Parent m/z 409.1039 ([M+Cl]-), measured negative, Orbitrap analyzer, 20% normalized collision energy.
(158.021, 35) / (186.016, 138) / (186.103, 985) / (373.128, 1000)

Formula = C19H17F3N4O
Fragments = 373.128 C19H16F3N4O-, 186.103 C11H12N3-, 158.021 C7H3F3N-
Rdbe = 12
Groups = urea; benzene ring; pyrazole; aryl fluoride
Smiles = Cc1nn(C)c(NC(=O)NCc2cc(F)c(F)c(F)c2)c1-c1ccccc1
Name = 3-(1,3-dimethyl-4-phenyl-1H-pyrazol-5-yl)-1-[(3,4,5-trifluorophenyl)methyl]urea
